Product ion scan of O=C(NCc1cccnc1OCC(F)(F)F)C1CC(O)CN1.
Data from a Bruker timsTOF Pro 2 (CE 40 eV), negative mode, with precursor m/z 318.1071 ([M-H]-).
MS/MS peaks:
strong (>30%): 147.0369 145.0410
medium (5-30%): 165.0472 79.0001 127.0300 136.0207 133.0411 117.0455 151.0516
weak (<5%): 121.0402 178.0660 118.0297
